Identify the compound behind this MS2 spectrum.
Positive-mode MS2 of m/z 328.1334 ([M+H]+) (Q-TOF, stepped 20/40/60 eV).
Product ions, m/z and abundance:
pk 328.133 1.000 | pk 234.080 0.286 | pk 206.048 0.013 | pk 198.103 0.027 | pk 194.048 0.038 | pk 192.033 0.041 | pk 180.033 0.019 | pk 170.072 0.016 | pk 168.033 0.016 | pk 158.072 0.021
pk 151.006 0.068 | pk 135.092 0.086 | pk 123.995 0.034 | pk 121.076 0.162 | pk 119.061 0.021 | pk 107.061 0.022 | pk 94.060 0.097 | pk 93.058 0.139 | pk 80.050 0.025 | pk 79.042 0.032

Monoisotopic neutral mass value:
327.1251
Which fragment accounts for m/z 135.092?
C8H11N2+
Interpret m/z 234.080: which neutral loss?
C5H6N2
What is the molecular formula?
C17H18ClN5
Rings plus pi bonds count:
11
Detected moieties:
nitrile, pyridine, piperazine, aryl chloride
Which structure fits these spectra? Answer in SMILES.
Cc1nc(N2CCN(c3ccncc3)C(C)C2)c(Cl)cc1C#N
Compound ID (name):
5-chloro-2-methyl-6-[3-methyl-4-(pyridin-4-yl)piperazin-1-yl]pyridine-3-carbonitrile
